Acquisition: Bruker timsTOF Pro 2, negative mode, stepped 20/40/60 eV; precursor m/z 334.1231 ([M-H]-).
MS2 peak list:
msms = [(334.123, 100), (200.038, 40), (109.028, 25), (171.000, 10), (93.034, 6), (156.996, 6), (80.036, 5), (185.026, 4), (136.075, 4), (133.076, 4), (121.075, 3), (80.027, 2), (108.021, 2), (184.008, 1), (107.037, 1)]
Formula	C16H21N3O3S
Smiles	CCOc1cccc(S(=O)(=O)NCC2CCn3ccnc3C2)c1
